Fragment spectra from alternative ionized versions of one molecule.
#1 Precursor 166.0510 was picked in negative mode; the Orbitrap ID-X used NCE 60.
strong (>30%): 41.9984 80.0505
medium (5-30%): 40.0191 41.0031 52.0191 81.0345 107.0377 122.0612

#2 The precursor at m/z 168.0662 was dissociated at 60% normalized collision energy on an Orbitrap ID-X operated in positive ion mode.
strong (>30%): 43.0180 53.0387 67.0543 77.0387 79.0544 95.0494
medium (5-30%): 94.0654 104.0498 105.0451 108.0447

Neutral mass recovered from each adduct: 167.0583 from 166.0510 as [M-H]-, 167.0589 from 168.0662 as [M+H]+.
- Write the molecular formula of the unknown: C8H9NO3
- Key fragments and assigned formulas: from the [M-H]- precursor, 122.0612 C7H8NO-; 107.0377 C6H5NO-; 80.0505 C5H6N-; 41.9984 CNO-
- Deduced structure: Cc1cc(=O)[nH]c(C)c1C(=O)O
